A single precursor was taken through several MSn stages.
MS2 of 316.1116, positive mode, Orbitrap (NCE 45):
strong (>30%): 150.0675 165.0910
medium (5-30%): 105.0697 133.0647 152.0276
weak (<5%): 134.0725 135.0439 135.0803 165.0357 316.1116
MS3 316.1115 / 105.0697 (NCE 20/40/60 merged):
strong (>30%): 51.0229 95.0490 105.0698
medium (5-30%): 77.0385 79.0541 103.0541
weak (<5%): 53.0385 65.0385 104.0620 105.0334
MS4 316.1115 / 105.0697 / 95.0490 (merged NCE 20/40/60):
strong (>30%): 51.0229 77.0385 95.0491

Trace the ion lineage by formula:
C16H18N3O2S+, minus C8H9N3O2S gives C8H9+
{"adduct": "[M+H]+", "formula": "C16H17N3O2S", "smiles": "COc1ccc(CCNc2ncnc3sccc23)cc1OC"}
